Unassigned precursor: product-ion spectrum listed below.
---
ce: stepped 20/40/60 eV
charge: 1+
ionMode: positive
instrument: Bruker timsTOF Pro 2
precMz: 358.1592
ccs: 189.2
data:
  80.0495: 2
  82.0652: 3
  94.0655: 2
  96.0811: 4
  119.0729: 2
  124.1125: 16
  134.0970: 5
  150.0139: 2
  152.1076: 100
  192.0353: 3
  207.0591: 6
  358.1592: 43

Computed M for [M+H]+: 358.1592 - 1.0073 = 357.1519
Elemental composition C19H23N3O2S (+2.3 ppm, RDBE 10), picked from 66 formulas within 10 ppm.
Explained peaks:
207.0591 C10H11N2OS+, loss of C9H13NO
152.1076 C9H14NO+, loss of C10H10N2OS
134.0970 C9H12N+, loss of C10H12N2O2S
124.1125 C8H14N+, loss of C11H10N2O2S
96.0811 C6H10N+, loss of C13H14N2O2S
Annotated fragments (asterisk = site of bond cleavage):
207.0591 *Nc1nc(-c2ccccc2OC)cs1
152.1076 *C(=O)C1CCN(C2CC2)CC1
124.1125 *C1CCN(C2CC2)CC1
ID: C1CC1N1CCC(C(=O)Nc2nc(-c3ccccc3OC)cs2)CC1  FORMULA: C19H23N3O2S
